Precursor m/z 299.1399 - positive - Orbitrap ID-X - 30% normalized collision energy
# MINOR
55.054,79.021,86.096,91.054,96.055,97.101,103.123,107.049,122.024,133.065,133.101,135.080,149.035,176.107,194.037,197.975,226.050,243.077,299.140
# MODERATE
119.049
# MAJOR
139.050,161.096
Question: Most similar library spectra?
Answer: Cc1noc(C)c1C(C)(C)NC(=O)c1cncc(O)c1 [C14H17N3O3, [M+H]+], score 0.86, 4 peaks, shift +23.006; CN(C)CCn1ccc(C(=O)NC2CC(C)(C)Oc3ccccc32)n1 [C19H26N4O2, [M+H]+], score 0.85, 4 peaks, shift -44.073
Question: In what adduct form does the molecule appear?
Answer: [M+H]+
Question: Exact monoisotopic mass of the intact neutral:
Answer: 298.1317
Question: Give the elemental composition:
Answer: C17H18N2O3
Question: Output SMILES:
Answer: CC1(C)CC(NC(=O)c2cc[nH]c(=O)c2)c2ccccc2O1
